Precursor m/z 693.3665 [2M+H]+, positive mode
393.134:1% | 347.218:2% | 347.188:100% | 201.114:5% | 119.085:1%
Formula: C21H22N4O
Smiles: Cc1ccc(C)c(CC(=O)Nc2cccc(-c3nc(C4CC4)n[nH]3)c2)c1
Instrument: Bruker timsTOF Pro 2
Collision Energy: 20/40/60 eV combined
Ccs: 260.5
